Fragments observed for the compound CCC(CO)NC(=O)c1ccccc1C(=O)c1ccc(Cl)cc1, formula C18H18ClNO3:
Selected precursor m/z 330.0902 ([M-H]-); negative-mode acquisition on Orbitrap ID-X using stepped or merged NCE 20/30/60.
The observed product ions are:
146.024  1.00 C8H4NO2-
218.082  0.62 C12H12NO3-
330.090  0.37 C18H17ClNO3-
172.077  0.33 C11H10NO-
159.032  0.33
190.087  0.29 C11H12NO2-
188.072  0.16 C11H10NO2-
161.048  0.08 C9H7NO2-
116.050  0.08 C8H6N-
268.053  0.07 C16H11ClNO-
